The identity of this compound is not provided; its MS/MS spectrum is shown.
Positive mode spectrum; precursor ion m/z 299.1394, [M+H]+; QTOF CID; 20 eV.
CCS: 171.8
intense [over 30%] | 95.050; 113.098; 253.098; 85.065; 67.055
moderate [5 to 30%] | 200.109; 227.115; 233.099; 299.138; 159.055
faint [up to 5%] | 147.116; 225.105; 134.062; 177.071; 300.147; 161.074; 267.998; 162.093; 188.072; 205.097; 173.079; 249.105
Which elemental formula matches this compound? C17H18N2O3. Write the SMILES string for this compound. CCOC1(c2nc(-c3cc4ccccc4o3)no2)CCCC1.
